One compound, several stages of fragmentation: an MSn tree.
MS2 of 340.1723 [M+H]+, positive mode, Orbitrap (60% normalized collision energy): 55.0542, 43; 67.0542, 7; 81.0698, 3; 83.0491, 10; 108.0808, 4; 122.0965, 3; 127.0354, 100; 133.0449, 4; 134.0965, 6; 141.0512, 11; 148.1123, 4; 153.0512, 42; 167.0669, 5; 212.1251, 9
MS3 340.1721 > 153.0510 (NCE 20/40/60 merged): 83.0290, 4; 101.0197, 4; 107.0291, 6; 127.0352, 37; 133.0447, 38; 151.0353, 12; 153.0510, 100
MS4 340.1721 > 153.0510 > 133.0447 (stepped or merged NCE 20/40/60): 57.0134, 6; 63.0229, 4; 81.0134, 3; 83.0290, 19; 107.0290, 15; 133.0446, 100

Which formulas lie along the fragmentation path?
C18H24F2NO3+ -(C9H17NO3)-> C9H7F2+ -(FH)-> C9H6F+
Question: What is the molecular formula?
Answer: C18H23F2NO3
Question: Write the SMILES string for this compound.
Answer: C1CCC1(O)C(O)C(=O)N1CCC(Cc2cc(F)ccc2F)CC1
